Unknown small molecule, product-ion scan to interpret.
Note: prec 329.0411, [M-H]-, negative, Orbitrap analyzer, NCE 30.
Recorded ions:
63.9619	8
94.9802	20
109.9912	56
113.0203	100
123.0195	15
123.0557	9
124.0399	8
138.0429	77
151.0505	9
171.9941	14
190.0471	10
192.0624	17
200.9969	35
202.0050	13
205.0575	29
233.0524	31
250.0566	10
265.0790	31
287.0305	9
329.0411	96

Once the [M-H]- adduct is accounted for, M = 329.0411 + 1.0073 = 330.0484 Da.
Considering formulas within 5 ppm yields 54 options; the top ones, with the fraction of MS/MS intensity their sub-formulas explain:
C13H12F2N2O4S -0.6 ppm, 100%
C8H13ClF2N6O2S +2.0 ppm, 73%
C12H10F3N4O2P -2.9 ppm, 90%
C9H19N2O5PS2 +3.3 ppm, 81%
C8H16ClN4O6P -3.7 ppm, 78%
Second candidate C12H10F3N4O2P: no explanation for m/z 265.0790. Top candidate C13H12F2N2O4S: C13H11F2N2O2-.
Formula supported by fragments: C13H12F2N2O4S, -0.6 ppm, RDBE 8.
Breaking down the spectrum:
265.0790 C13H11F2N2O2-, loss of sulfur dioxide (O2S)
233.0524 C12H7F2N2O-, loss of CH4O3S
200.9969 C6H5N2O4S-, loss of C7H6F2
138.0429 C6H6N2O2-, loss of C7H5F2O2S
113.0203 C6H3F2-, loss of C7H8N2O4S
Fragment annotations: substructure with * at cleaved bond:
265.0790 *N=C(C)C(=CN(*)Cc1cc(F)cc(F)c1)C(=O)OC
200.9969 *N1C=C(C(=O)OC)C(C)=NS1(=O)=O
113.0203 *c1cc(F)cc(F)c1
Formula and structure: C13H12F2N2O4S; C(=O)(OC)C1=CN(Cc2cc(F)cc(F)c2)S(=O)(=O)N=C1C
